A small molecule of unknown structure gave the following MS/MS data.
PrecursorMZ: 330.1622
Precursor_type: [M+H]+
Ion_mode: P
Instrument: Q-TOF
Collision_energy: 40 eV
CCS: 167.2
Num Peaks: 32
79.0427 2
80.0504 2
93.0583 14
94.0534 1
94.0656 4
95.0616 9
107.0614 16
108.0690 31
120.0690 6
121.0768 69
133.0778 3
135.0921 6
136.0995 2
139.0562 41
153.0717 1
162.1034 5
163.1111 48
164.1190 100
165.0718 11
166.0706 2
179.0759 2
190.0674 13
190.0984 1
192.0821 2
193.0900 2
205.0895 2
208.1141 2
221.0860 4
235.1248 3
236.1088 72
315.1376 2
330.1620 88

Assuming [M+H]+, subtracting the adduct gives 330.1622 - 1.0073 = 329.1549 Da for the neutral.
Accurate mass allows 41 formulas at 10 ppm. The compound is C18H20FN3O2 (+2.9 ppm, 10 rings plus double bonds).
Identify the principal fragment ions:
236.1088 C13H15FNO2+, loss of C5H6N2
221.0860 C12H12FNO2+, loss of C6H9N2
190.0674 C11H9FNO+, loss of C7H12N2O
139.0562 C8H8FO+, loss of C10H13N3O
135.0921 C8H11N2+, loss of C10H10FNO2
94.0656 C6H8N+, loss of C12H13FN2O2
Fragment-to-structure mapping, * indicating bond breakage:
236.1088 *CCN(CC*)C(=O)Cc1ccc(OC)c(F)c1
139.0562 *Cc1ccc(OC)c(F)c1
We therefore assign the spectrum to COc1ccc(CC(=O)N2CCN(c3ccncc3)CC2)cc1F, a compound of formula C18H20FN3O2.
